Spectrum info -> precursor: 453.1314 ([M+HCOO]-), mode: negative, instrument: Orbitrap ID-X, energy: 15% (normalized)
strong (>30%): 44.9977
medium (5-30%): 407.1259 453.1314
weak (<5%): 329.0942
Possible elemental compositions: C21H25ClO6 (-1.9 ppm), C13H30FN2O5PS2 (+3.5 ppm), C17H26ClF5OS (+4.6 ppm); 98 CHNOPSFCl formulas within 5 ppm
Based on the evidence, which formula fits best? C21H25ClO6
Major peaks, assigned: 407.1259 C21H24ClO6-; 329.0942 C19H18ClO3-
Losses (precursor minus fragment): CH2O2 (formic acid from the adduct) to 407.1259
What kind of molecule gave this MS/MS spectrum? Organic oxygen compounds > Organooxygen compounds > Carbohydrates and carbohydrate conjugates
Structure, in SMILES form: OC1C(O)C(CO)OC(c2ccc(Cl)c(Cc3ccc(OCC)cc3)c2)C1O
Molecule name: Dapagliflozin
